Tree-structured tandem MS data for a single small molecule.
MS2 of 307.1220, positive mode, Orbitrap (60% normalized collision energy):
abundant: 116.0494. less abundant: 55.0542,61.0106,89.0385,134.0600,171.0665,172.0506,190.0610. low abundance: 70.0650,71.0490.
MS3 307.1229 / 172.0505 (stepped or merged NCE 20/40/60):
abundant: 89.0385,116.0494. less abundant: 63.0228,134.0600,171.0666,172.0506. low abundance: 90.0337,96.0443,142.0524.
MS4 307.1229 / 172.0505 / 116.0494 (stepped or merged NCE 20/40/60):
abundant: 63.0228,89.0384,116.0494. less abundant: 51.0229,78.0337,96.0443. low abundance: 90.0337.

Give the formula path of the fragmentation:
C14H19N4O2S+, minus C5H13NOS gives C9H6N3O+, minus CN2O gives C8H6N+
ADDUCT: [M+H]+
FORMULA: C14H18N4O2S
SMILES: CSCCC(CO)NC(=O)c1cc(-c2ccccn2)n[nH]1
